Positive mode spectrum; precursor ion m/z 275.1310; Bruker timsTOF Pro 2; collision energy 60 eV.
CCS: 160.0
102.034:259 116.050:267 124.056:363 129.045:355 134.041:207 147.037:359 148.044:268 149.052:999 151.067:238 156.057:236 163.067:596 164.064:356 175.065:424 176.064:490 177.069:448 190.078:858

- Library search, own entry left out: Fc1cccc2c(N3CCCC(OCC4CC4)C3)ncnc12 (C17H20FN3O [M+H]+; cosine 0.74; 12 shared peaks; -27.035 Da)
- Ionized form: [M+H]+
- Which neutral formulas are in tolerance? C14H15FN4O (+2.7 ppm), C17H14N4 (+6.8 ppm), C9H21F2N2O3P (-7.5 ppm), C7H12F2N10 (+8.3 ppm); 21 CHNOPSFCl formulas within 10 ppm
- Which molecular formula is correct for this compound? C14H15FN4O
- Looking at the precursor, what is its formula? C14H16FN4O+
- Resolved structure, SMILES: CC1C(=O)N(C)CCN1c1ncnc2c(F)cccc12
- Can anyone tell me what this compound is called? 4-(8-fluoroquinazolin-4-yl)-1,3-dimethylpiperazin-2-one
